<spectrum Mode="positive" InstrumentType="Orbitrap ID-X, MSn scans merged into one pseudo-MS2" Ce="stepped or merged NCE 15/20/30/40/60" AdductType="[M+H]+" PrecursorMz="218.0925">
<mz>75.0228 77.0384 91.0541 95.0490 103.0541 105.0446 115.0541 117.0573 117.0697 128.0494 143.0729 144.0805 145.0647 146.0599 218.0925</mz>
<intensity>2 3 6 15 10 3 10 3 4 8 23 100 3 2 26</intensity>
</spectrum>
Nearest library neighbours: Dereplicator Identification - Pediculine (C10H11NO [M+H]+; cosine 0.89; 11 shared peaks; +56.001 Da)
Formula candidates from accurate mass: C11H11N3O2 (+0.4 ppm), C8H15ClF3N (+3.3 ppm), C6H14F3N3S (-3.8 ppm), C6H12ClN7 (+4.4 ppm), C8H12FN3O3 (-4.8 ppm)
Top-ranked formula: C11H11N3O2
Determine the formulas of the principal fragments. 77.0384 C6H5+
Enter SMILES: Cc1c(CC(=O)O)nnn1-c1ccccc1
